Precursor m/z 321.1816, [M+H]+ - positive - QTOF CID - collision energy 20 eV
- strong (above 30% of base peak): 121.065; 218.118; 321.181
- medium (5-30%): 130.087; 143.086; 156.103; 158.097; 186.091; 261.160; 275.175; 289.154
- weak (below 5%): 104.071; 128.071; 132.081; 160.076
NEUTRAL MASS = 320.1736
PRECURSOR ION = C17H25N2O4+
FRAGMENTS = 218.118 C13H16NO2+, 158.097 C11H12N+, 121.065 C8H9O+
FORMULA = C17H24N2O4
RDBE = 7
GROUPS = carboxylic acid, amide, methoxy, tertiary amine, benzene ring
SMILES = CCN(CC(=O)O)C1CC(NC(=O)C(OC)c2ccccc2)C1
